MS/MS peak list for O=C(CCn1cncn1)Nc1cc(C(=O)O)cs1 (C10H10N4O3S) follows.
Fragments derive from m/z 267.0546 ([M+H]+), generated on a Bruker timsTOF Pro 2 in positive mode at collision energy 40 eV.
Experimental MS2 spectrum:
198.023/2 C8H8NO3S+
180.012/6 C8H6NO2S+
170.028/3 C7H8NO2S+
169.991/5 C6H4NO3S+
156.012/8 C6H6NO2S+
152.017/5 C7H6NOS+
144.012/3 C5H6NO2S+
141.996/92 C5H4NO2S+
137.006/9 C7H5OS+
126.001/8 C5H4NOS+
123.986/100 C5H2NOS+
114.002/2 C4H4NOS+
112.022/2 C5H6NS+
109.011/3
98.007/2 C4H4NS+
80.014/3
70.041/10 C2H4N3+
64.019/2
Collision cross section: 166.8
